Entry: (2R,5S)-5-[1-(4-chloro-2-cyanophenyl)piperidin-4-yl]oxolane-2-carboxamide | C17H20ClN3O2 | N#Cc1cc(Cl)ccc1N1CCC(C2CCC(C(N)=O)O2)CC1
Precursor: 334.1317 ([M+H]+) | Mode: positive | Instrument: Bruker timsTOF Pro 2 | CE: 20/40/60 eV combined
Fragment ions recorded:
#peak_mz,RelativeIntensity (%),annotation
79.054,8,C6H7+
107.086,12,C8H11+
109.102,19,C8H13+
138.011,13,C7H5ClN+
152.108,31,C9H14NO+
163.007,9,C8H4ClN2+
165.022,87,C8H6ClN2+
170.118,15,C9H16NO2+
289.111,23,C16H18ClN2O+
334.133,100,C17H21ClN3O2+
Collision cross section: 170.9
